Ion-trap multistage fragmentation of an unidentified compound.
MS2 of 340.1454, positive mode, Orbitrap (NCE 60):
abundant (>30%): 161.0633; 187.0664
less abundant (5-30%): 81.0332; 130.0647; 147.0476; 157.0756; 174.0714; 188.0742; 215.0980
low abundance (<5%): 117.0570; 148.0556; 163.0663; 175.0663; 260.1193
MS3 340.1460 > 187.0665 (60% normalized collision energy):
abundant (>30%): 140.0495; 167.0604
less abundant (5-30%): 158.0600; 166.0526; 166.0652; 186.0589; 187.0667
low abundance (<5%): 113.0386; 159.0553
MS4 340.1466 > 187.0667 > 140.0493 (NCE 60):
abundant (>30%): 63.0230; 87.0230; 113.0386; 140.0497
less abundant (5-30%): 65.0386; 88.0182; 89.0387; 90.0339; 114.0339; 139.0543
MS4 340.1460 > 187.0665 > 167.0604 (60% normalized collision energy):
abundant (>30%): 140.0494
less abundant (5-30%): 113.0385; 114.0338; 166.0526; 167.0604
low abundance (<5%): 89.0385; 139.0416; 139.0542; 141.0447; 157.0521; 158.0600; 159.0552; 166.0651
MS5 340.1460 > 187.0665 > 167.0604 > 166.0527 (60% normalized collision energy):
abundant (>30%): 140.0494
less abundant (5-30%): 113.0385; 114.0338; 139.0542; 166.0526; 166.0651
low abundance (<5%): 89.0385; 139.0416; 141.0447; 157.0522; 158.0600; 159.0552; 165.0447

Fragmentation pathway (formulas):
C19H19FN3O2+ -(C8H11NO2)-> C11H8FN2+ -(CH2FN)-> C10H6N+
C19H19FN3O2+ -(C8H11NO2)-> C11H8FN2+ -(FH)-> C11H7N2+ -(H)-> C11H6N2+
1. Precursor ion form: [M+H]+
2. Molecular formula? C19H18FN3O2
3. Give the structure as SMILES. O=C(NCc1ccco1)C1CCCN1c1ccnc2c(F)cccc12
